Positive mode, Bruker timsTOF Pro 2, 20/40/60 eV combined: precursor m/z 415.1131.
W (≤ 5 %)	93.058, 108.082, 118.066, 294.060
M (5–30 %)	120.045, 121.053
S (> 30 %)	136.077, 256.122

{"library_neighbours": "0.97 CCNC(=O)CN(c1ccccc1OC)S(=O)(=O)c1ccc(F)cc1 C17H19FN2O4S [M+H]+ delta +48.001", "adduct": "[M+H]+", "formula": "C21H19FN2O4S", "groups": "amide; methoxy; aniline nitrogen; sulfonamide; benzene ring; aryl fluoride", "smiles": "COc1ccccc1N(CC(=O)Nc1ccccc1)S(=O)(=O)c1ccc(F)cc1"}
